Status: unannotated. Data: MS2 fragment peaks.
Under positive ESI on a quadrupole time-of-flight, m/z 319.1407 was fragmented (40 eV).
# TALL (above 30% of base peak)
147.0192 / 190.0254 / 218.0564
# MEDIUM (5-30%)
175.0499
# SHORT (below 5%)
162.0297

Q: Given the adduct [M+H]+, what is the neutral mass? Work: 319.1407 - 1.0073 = 318.1334 Da.
The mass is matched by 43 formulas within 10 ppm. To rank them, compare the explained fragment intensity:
C15H18N4O4 +1.9 ppm, 100%
C13H15FN8O -5.9 ppm, 100%
C15H18F4N2O -6.6 ppm, 100%
Candidate C15H18N4O4 preferred (+1.9 ppm, RDBE 9); candidates such as C13H15FN8O achieve the same coverage only with more heteroatom kinds.
Given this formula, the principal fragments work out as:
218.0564 C10H8N3O3+, loss of C5H11NO
190.0254 C8H4N3O3+, loss of C7H15NO
175.0499 C9H7N2O2+, loss of C6H12N2O2
162.0297 C7H4N3O2+, loss of C8H15NO2
147.0192 C7H3N2O2+, loss of C8H16N2O2
Annotation: N(CC1CCOC1)C(=O)c1cnc2c(c1)c(=O)[nH]c(=O)n2CC, C15H18N4O4
